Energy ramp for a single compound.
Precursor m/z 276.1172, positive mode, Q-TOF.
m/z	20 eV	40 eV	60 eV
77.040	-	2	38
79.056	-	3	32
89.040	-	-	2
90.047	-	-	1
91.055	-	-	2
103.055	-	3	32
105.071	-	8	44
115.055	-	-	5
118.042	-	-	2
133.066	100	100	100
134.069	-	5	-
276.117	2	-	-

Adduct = [M+H]+
Formula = C14H17N3OS
Smiles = C1COc2ccc(CNc3nnc(C(C)C)s3)cc21
